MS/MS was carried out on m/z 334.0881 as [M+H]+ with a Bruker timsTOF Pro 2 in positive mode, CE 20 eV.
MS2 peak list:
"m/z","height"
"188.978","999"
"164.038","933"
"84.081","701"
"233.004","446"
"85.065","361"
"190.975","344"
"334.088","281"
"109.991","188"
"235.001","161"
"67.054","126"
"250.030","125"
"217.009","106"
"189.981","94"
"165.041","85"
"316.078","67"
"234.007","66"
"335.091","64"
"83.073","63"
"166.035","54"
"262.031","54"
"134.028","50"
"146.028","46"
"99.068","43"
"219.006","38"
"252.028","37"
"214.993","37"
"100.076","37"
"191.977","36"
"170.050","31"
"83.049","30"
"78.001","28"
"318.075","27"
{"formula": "C14H20ClNO4S", "smiles": "CCOc1cc(C)c(Cl)cc1S(=O)(=O)NCC1CCCO1"}
